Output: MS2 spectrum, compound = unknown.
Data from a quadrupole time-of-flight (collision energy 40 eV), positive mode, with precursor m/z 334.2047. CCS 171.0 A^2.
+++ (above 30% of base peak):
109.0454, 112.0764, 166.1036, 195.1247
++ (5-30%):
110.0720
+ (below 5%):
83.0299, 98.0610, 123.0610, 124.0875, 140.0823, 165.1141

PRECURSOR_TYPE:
[M+H]+
Formula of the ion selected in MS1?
C17H25FN5O+
Write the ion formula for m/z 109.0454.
C7H6F+
What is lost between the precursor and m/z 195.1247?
C8H10FN
Substructure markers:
109.0454 = fluorobenzyl
Which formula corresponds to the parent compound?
C17H24FN5O
Substructure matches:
tertiary amine; benzene ring; morpholine; aryl fluoride
Translate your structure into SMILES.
CN(CCN1CCOC(c2nncn2C)C1)Cc1ccc(F)cc1
